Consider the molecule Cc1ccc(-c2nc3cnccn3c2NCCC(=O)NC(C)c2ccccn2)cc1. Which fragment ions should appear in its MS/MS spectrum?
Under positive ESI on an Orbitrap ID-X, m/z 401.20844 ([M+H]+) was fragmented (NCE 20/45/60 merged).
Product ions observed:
s, >30% | 198.10226 / 237.11339 [C14H13N4+] / 401.20758 [C23H25N6O+]
m, 5-30% | 97.03930 / 106.03961 / 106.06479 [C7H8N+] / 196.08671 [C12H10N3+] / 204.11294
